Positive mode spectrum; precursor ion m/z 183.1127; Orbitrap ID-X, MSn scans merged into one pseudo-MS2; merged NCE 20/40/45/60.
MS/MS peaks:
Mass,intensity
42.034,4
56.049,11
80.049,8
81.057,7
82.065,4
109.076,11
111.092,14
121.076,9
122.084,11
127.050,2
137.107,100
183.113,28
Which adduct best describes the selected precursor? [M+H]+. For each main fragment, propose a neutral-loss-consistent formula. 137.107 C8H13N2+, 122.084 C7H10N2+, 111.092 C6H11N2+. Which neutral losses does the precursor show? CH2O2 (formic acid (or H2O + CO)) to 137.107. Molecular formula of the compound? C9H14N2O2. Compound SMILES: Cc1nn(C)c(C)c1C(C)C(=O)O.
